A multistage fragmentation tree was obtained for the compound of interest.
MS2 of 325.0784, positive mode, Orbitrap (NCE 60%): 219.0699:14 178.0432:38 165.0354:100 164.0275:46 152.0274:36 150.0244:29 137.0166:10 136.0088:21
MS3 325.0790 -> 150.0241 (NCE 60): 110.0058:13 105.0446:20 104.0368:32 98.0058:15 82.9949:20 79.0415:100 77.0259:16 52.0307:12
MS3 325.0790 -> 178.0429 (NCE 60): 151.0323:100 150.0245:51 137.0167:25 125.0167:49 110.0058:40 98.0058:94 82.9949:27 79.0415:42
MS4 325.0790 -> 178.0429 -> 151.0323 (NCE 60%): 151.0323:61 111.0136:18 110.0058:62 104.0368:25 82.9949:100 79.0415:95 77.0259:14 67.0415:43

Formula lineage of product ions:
C13H17N4O2S2+ -(C5H9NO2S)-> C8H8N3S+ -(CHN)-> C7H7N2S+
Precursor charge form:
[M+H]+
What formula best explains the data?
C13H16N4O2S2
What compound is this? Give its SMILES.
C1CN(S(=O)(=O)C2CC2)CCN1c1nc2cnccc2s1
